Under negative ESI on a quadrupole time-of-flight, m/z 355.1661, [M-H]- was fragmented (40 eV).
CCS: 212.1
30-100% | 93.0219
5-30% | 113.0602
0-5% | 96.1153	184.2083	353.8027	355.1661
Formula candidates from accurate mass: C20H24N2O4 (-0.6 ppm), C10H26Cl2N10 (+4.2 ppm), C19H27F2O2P (+4.8 ppm), C14H29ClN2O6 (+5.5 ppm), C14H30FN2O3PS (+9.8 ppm); 60 CHNOPSFCl formulas within 10 ppm
Formula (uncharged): C20H24N2O4
Q: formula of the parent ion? C20H23N2O4-
Identify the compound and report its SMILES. O=C(NCC1(CO)CCOCC1)c1ccnc(OCc2ccccc2)c1
